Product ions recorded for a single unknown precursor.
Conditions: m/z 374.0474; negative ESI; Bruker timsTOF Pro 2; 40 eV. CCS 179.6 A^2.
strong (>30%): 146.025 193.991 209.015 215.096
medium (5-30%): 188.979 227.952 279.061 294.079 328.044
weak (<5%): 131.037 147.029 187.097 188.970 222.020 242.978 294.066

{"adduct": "[M-H]-", "formula": "C15H18ClNO6S", "smiles": "c1(C(=O)N(CC(=O)O)C2CCOCC2)cc(S(C)(=O)=O)ccc1Cl"}
